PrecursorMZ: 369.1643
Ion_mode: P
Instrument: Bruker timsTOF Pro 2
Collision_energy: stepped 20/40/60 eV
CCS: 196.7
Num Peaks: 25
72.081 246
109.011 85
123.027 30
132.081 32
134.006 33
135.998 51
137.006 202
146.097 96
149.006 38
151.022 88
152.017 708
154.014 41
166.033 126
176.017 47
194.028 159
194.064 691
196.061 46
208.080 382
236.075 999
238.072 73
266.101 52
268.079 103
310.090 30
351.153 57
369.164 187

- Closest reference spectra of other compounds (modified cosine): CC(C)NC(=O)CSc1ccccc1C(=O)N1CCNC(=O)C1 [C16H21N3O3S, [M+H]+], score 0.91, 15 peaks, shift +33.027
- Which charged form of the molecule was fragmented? [M+H]+
- From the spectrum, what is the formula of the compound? C21H24N2O2S
- From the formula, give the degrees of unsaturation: 11
- Structural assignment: CC(C)NC(=O)CSc1ccccc1C(=O)Nc1ccc2c(c1)CCC2
